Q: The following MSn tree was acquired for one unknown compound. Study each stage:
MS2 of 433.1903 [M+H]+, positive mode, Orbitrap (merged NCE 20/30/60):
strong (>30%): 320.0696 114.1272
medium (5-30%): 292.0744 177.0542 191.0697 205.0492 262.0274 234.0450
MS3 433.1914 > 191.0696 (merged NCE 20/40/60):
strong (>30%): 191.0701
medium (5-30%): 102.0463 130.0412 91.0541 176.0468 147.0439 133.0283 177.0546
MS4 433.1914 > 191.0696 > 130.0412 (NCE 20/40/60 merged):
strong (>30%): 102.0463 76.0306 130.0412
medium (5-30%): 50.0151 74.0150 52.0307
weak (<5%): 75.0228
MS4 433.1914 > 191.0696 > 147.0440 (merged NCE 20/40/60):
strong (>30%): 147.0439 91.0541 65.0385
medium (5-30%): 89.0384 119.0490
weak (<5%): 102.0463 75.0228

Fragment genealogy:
C21H29N4O4S+ -(C10H18N4OS)-> C11H11O3+ -(C2H5O2)-> C9H6O+
C21H29N4O4S+ -(C10H18N4OS)-> C11H11O3+ -(C2H4O)-> C9H7O2+
Formula	C21H28N4O4S
Smiles	COc1ccc(C(c2sc3ncnn3c2O)N(C)C2CCCCC2)c(OC)c1OC
Name	5-[[cyclohexyl(methyl)amino](2,3,4-trimethoxyphenyl)methyl][1,3]thiazolo[3,2-b][1,2,4]triazol-6-ol
